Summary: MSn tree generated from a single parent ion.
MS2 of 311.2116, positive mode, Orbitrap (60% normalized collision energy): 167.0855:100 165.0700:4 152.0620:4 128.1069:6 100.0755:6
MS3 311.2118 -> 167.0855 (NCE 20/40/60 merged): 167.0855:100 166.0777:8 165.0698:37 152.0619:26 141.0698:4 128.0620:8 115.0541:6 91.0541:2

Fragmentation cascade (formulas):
C20H27N2O+ -(C7H16N2O)-> C13H11+
adduct	[M+H]+
formula	C20H26N2O
smiles	c1ccc(-c2ccc(CNCCCN3CCOCC3)cc2)cc1
name	N-(biphenyl-4-ylmethyl)-3-(morpholin-4-yl)propan-1-amine
